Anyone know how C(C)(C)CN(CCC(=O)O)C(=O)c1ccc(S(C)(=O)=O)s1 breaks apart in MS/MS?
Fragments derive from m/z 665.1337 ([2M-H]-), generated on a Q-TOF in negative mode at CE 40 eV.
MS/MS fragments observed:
| Peak m/z | height % |
| :-: | :-: |
| 160.9736 | 100 |
| 161.9813 | 2 |
| 260.0424 | 77 |
Ion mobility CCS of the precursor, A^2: 243.7
